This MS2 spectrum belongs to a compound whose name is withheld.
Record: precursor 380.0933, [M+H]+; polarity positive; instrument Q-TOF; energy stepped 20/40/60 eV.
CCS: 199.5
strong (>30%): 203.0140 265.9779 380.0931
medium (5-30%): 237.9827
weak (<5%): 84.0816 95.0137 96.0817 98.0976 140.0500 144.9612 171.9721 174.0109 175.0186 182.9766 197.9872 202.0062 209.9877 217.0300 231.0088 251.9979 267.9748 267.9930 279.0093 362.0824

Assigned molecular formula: C18H19Cl2N3O2. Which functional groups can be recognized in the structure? amide, tertiary amine, benzene ring, pyridine, pyrrolidine, aryl chloride. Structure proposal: CN1CCC(CNC(=O)c2ccc(Oc3cccc(Cl)c3Cl)nc2)C1.
